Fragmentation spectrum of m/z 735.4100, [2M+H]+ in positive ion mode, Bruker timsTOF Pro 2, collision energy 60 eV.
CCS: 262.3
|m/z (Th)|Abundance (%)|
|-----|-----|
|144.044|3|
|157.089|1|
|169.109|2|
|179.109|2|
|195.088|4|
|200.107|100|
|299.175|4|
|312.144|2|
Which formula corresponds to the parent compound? C20H25N5O2. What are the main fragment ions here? 299.175 C18H23N2O2+; 200.107 C13H14NO+; 195.088 C8H11N4O2+; 144.044 C9H6NO+. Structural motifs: amide, benzene ring, indole, morpholine. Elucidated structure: CC(C)(C)c1ccc2cc(C(=O)N3CCOC(Cn4ccnn4)C3)[nH]c2c1. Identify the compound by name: 6-tert-butyl-2-{2-[(1H-1,2,3-triazol-1-yl)methyl]morpholine-4-carbonyl}-1H-indole.
